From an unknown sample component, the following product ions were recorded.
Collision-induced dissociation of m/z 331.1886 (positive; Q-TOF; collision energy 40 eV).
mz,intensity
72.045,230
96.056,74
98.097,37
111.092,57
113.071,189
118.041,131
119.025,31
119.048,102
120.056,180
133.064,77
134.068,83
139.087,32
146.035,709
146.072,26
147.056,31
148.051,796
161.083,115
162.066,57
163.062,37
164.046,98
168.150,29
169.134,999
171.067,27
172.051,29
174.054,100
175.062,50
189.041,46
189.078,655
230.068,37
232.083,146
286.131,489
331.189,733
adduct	[M+H]+
formula	C16H22N6O2
smiles	CN(C)C(=O)N1CCN(C(=O)c2ccc3nncn3c2)C(C)(C)C1
